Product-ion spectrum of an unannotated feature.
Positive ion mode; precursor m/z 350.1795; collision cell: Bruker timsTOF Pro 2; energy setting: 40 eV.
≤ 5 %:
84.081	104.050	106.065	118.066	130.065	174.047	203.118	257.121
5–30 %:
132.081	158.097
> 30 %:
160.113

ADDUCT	[M+H]+
FORMULA	C17H21F2N5O
GROUPS	aniline nitrogen; urea; benzene ring; piperidine; pyrazole
SMILES	O=C(Nc1cnn(CC(F)F)c1)NC1CCCN(c2ccccc2)C1
